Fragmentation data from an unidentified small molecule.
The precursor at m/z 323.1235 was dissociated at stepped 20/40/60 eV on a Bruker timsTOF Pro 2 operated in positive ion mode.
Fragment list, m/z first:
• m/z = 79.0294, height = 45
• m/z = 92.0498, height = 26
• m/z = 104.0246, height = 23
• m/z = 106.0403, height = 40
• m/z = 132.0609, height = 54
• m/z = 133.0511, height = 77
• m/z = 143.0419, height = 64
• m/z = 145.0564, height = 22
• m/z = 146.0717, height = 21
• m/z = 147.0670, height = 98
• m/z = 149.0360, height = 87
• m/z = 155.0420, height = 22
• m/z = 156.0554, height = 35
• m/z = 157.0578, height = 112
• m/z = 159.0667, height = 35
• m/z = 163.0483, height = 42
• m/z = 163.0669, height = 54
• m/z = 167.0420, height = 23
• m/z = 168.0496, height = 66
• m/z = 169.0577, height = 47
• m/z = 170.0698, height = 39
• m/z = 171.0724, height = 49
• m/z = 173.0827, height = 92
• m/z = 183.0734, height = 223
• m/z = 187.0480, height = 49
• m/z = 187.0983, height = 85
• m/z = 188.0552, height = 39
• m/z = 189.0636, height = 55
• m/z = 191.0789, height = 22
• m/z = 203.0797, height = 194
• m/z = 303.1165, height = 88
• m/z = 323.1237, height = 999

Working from [M+H]+: M = 323.1235 - 1.0073 = 322.1162 Da.
Note: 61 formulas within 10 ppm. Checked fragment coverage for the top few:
C13H20F2N2O3S -0.1 ppm, 76%
C11H14F4N6O -0.9 ppm, 78%
C14H13F3N6 +2.6 ppm, 91%
The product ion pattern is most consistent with C14H13F3N6 (mass error +2.6 ppm, RDBE 10).
Diagnostic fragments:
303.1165 C14H13F2N6+, loss of hydrogen fluoride (FH)
203.0797 C9H10F3N2+, loss of C5H4N4
187.0983 C10H11N4+, loss of C4H3F3N2
183.0734 C9H9F2N2+, loss of C5H5FN4
173.0827 C9H9N4+, loss of C5H5F3N2
157.0578 C7H7F2N2+, loss of C7H7FN4
147.0670 C7H7N4+, loss of C7H7F3N2
Fragment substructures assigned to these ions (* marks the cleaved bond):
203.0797 *CCCC(C*)c1ncc(C(F)(F)F)[nH]1
187.0983 *C1CCCN(c2nccnc2C#N)C1
173.0827 *CCCN(C*)c1nccnc1C#N
Conclusion: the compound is N#Cc1nccnc1N1CCCC(c2ncc(C(F)(F)F)[nH]2)C1, formula C14H13F3N6.
